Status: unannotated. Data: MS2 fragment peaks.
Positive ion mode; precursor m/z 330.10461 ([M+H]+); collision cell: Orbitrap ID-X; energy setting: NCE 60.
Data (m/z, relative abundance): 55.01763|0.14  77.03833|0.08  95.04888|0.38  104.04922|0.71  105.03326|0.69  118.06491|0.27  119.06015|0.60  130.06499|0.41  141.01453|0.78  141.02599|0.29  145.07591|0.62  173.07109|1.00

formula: C17H13F2N3O2
smiles: c1(F)ccc(C(=O)NCCc2nnc(-c3ccccc3)o2)cc1F
